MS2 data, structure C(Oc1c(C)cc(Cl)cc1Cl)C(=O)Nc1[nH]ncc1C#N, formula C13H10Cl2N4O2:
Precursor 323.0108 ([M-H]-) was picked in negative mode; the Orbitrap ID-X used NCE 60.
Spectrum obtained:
strong (>30%): 41.9979 90.0089 133.0145 174.9708
medium (5-30%): 64.0060 65.0138 104.0245 117.0197 119.0353 129.0103 147.0300
weak (<5%): 92.0245 107.0355 120.0193
